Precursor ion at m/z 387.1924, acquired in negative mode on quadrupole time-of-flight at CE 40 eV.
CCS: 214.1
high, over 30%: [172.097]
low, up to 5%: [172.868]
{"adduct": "[M-H]-", "formula": "C21H28N2O5", "groups": "carboxylic acid; amide; lactam; benzene ring", "smiles": "Cc1ccc(N2CCC(C(=O)N(CCC(=O)O)C3CCOCC3)C2=O)cc1C"}
